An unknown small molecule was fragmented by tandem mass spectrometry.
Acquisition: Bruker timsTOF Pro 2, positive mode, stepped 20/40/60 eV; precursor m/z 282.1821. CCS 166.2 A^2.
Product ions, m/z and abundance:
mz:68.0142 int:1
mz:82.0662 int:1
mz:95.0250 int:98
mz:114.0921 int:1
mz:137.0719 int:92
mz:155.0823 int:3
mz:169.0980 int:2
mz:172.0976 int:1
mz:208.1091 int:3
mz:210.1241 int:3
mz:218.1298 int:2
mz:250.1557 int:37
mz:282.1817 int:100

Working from [M+H]+: M = 282.1821 - 1.0073 = 281.1748 Da.
How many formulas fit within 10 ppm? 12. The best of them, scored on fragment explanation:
C12H28NO4P -2.7 ppm, 96%
C14H23N3O3 +3.1 ppm, 99%
C9H24ClN7O +6.2 ppm, 21%
On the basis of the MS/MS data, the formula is C14H23N3O3 (+3.1 ppm; 5 rings and double bonds).
Can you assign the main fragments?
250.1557 C13H20N3O2+, loss of methanol (CH4O)
137.0719 C7H9N2O+, loss of C7H15NO2
95.0250 C4H3N2O+, loss of C10H21NO2
Likely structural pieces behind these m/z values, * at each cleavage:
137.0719 *C(=O)c1cn(C(C)C)cn1
95.0250 *C(=O)c1cn(*)cn1
Hit: 4-[(2S,4R)-4-methoxy-2-(methoxymethyl)pyrrolidine-1-carbonyl]-1-(propan-2-yl)-1H-imidazole, C14H23N3O3, COCC1CC(OC)CN1C(=O)c1cn(C(C)C)cn1
